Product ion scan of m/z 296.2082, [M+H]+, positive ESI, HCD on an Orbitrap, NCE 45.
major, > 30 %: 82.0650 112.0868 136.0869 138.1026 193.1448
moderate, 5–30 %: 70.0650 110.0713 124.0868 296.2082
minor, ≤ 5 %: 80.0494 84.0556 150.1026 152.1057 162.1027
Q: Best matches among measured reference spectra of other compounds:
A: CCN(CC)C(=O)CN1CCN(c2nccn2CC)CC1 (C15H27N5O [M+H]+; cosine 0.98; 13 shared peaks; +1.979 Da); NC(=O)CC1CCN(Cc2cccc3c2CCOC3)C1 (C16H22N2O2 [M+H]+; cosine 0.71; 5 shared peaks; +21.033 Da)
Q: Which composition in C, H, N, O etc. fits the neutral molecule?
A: C14H25N5O2
Q: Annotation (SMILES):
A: CCn1ccnc1N1CCN(CC(=O)NCCOC)CC1
